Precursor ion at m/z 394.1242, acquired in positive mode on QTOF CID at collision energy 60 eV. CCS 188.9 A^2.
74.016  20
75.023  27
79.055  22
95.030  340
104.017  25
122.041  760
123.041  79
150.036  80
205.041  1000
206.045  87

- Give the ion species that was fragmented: [M+H]+
- Formula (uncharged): C18H20FN3O4S
- Exercise: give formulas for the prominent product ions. 205.041 C10H6FN2O2+, 95.030 C6H4F+
- Count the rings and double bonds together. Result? 10
- Report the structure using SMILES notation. O=C(c1nn(-c2ccc(F)cc2)cc1O)N1CCC2(CCC2)S(=O)(=O)CC1
